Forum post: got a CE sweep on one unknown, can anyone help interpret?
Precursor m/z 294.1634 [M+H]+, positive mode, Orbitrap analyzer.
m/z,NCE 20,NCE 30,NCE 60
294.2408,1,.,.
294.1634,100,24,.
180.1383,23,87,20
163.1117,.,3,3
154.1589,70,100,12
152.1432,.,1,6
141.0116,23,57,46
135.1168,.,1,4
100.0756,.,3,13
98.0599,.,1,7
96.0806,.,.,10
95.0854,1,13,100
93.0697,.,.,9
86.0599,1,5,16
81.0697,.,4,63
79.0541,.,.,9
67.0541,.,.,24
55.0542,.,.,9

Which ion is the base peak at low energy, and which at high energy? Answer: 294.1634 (C15H24N3OS+) and 95.0854 (C7H11+), respectively.
Assign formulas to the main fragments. 180.1383 C11H18NO+, 154.1589 C10H20N+, 141.0116 C5H5N2OS+, 100.0756 C5H10NO+, 95.0854 C7H11+, 86.0599 C4H8NO+, 81.0697 C6H9+, 67.0541 C5H7+. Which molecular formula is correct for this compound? C15H23N3OS. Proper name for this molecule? N-(4-methyl-1,3-thiazol-2-yl)-2-azaspiro[5.5]undecane-2-carboxamide. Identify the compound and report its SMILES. Cc1csc(NC(=O)N2CCCC3(CCCCC3)C2)n1.
